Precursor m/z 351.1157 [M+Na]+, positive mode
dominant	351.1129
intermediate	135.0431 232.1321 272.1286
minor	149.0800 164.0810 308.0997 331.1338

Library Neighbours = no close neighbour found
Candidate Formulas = C23H17FO (+0.4 ppm), C15H21FN2O3S (+2.4 ppm), C14H26ClFO3S (-3.2 ppm); 27 CHNOPSFCl formulas within 5 ppm
Formula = C15H21FN2O3S
Precursor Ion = C15H21FN2NaO3S+
Name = N-(3-fluorophenyl)-N-[2-(4-methylpiperidin-1-yl)-2-oxoethyl]methanesulfonamide
Smiles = CC1CCN(C(=O)CN(c2cccc(F)c2)S(C)(=O)=O)CC1
Instrument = Orbitrap ID-X
Collision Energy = NCE 20
